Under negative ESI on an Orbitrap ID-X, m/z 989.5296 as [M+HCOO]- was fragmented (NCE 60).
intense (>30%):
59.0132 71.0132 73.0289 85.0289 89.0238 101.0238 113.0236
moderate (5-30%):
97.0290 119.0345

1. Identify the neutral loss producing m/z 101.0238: C45H76O17
2. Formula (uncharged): C48H80O18
3. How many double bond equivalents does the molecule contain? 9
4. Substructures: alcohol, glycoside
5. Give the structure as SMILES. CC1OC(OC2C(COC3OC(CO)C(O)C(O)C3O)OC(OC3CCC4(C)C(CCC5(C)C4CC=C4C6CC(C)(C)CCC6(CO)C(O)CC45C)C3(C)CO)C(O)C2O)C(O)C(O)C1O
6. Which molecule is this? Nepasaikosaponin k
